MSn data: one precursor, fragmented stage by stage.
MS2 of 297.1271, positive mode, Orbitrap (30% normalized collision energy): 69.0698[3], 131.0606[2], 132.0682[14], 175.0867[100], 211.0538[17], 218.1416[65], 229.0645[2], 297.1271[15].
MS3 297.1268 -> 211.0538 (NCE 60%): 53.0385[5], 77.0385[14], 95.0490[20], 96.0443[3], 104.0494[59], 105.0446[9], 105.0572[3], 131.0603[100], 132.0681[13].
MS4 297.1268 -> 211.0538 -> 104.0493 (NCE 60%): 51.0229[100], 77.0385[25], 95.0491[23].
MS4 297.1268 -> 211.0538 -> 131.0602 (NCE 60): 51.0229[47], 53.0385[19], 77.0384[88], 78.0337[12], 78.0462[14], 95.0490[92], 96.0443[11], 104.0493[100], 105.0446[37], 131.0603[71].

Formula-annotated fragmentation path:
C14H21N2O3S+ -(C5H10O)-> C9H11N2O2S+ -(C2H5NO2S)-> C7H6N+
C14H21N2O3S+ -(C5H10O)-> C9H11N2O2S+ -(CH4O2S)-> C8H7N2+
1. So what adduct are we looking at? [M+H]+
2. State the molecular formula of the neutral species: C14H20N2O3S
3. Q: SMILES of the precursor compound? Cc1cccc(C2=NC(C(C)C)CO2)c1NS(C)(=O)=O
